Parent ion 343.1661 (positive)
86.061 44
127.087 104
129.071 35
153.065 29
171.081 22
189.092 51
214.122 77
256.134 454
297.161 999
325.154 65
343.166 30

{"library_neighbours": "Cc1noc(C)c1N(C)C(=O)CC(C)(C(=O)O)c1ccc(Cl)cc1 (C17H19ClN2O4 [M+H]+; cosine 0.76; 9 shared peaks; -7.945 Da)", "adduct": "[M+H]+", "formula": "C19H22N2O4", "neutral_losses": "CH2O2 (formic acid (or H2O + CO)) to 297.161", "smiles": "Cc1noc(C)c1N(C)C(=O)CC1(C(=O)O)CCCc2ccccc21", "instrument": "Bruker timsTOF Pro 2", "collision_energy": "20 eV", "ccs": "172.4"}
